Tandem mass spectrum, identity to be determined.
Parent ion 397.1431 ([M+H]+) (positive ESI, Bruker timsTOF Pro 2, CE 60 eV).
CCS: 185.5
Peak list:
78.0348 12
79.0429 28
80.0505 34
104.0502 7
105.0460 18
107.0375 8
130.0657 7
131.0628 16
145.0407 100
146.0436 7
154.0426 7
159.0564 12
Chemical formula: C21H21ClN4O2. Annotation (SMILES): Cc1onc(-c2ccncc2)c1C(=O)N1CCCN(c2ccccc2Cl)CC1.
